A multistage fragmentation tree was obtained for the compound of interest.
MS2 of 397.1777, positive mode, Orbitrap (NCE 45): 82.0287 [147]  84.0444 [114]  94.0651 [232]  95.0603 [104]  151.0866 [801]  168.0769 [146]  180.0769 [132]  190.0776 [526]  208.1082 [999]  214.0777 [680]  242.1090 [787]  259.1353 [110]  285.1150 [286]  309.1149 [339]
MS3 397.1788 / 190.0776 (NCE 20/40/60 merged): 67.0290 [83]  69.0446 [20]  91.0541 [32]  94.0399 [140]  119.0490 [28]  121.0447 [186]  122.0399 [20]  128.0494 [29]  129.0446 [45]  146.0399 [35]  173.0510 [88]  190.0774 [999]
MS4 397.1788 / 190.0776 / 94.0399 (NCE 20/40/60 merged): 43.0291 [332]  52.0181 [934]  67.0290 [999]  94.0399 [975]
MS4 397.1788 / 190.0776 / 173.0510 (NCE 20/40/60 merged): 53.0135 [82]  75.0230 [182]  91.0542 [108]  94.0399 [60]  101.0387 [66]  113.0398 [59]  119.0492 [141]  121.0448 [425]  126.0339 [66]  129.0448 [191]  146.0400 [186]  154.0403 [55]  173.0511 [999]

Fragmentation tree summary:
C20H22FN6O2+, minus C10H13N3O2 gives C10H9FN3+, minus C6H5F gives C4H4N3+
C20H22FN6O2+, minus C10H13N3O2 gives C10H9FN3+, minus H3N gives C10H6FN2+
Adduct: [M+H]+
Formula: C20H21FN6O2
Smiles: Cn1c(N2CCC(Nc3nccc(-c4ccccc4F)n3)C2)cc(=O)n(C)c1=O
